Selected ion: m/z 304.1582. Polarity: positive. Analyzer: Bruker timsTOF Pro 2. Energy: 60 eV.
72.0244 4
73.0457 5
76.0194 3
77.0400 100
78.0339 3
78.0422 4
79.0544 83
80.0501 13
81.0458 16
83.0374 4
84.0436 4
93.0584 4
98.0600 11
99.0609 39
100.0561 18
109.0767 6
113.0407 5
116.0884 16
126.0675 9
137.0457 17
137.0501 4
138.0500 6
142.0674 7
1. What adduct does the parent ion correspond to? [M+H]+
2. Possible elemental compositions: C12H19F2N5O2 (+0.8 ppm), C11H24ClF2N3O2 (-5.2 ppm), C15H26FNS2 (+6.1 ppm), C14H22FNO5 (+9.0 ppm); 20 CHNOPSFCl formulas within 10 ppm
3. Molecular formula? C12H19F2N5O2
4. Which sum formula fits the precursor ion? C12H20F2N5O2+
5. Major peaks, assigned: 100.0561 C5H7FN+; 99.0609 C6H8F+; 79.0544 C6H7+
6. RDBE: 5
7. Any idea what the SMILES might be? COCc1nnc(CNC(=O)N2CCC(F)(F)CC2C)[nH]1
